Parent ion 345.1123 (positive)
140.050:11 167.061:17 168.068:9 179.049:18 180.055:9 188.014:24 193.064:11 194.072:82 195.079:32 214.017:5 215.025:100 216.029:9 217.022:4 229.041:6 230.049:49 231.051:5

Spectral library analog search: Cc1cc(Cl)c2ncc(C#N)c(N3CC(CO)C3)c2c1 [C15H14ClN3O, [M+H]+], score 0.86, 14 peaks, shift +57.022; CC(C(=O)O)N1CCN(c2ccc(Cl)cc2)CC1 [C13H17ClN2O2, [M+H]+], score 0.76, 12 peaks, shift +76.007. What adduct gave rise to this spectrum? [M+H]+. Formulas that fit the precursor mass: C20H18F2OS (+1.1 ppm), C17H17ClN4O2 (+3.0 ppm), C23H12N4 (-3.4 ppm), C13H15F3N6S (+5.6 ppm), C12H14F6N4O (-6.3 ppm); 90 CHNOPSFCl formulas within 10 ppm. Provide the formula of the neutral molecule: C17H17ClN4O2. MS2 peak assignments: 230.049 C12H9ClN3+, 194.072 C12H8N3+, 167.061 C11H7N2+. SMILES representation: Cc1cc(Cl)c2ncc(C#N)c(NCC(=O)N3CCOCC3)c2c1. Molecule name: 8-chloro-6-methyl-4-{[2-(morpholin-4-yl)-2-oxoethyl]amino}quinoline-3-carbonitrile. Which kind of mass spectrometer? Bruker timsTOF Pro 2. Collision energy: 60 eV.
